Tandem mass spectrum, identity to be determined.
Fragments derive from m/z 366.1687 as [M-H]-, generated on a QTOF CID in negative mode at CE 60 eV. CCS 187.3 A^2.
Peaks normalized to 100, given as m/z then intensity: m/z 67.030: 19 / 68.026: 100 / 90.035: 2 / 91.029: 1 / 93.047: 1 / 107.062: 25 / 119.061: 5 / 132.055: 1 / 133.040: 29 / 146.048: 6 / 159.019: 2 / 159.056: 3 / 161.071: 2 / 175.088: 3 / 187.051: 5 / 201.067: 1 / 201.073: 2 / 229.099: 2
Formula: C18H21N7O2
Common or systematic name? N-{3-[2-(1H-pyrazol-1-yl)propanamido]phenyl}-4-(1H-1,2,4-triazol-1-yl)butanamide
Annotated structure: CC(C(=O)Nc1cccc(NC(=O)CCCn2cncn2)c1)n1cccn1
